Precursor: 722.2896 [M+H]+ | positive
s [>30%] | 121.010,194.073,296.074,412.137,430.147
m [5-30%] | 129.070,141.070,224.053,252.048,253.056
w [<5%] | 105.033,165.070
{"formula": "C41H43N3O7S", "class": "Organoheterocyclic compounds > Azoles > Oxazoles", "name": "Tubacin", "smiles": "O=C(CCCCCCC(=O)Nc1ccc(C2OC(CSc3nc(-c4ccccc4)c(-c4ccccc4)o3)CC(c3ccc(CO)cc3)O2)cc1)NO", "instrument": "Orbitrap ID-X", "collision_energy": "merged NCE 15/20/60"}
